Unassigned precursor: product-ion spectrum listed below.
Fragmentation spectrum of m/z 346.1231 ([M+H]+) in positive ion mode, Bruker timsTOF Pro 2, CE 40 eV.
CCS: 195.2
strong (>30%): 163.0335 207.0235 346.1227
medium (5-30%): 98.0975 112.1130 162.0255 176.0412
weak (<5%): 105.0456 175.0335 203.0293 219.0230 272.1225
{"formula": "C17H19N3O3S", "smiles": "CC1CCN(C(=O)COC(=O)c2cnc(-c3ccncc3)s2)CC1"}
